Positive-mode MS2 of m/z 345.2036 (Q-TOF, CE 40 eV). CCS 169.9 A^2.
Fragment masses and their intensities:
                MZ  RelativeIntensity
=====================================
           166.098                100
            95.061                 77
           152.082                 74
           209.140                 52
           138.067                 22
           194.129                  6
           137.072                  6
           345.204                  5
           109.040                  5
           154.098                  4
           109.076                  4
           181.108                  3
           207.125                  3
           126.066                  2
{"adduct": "[M+H]+", "formula": "C17H24N6O2", "smiles": "COc1ccnc(N2CCCN(C(=O)CCc3cnn(C)c3)CC2)n1"}
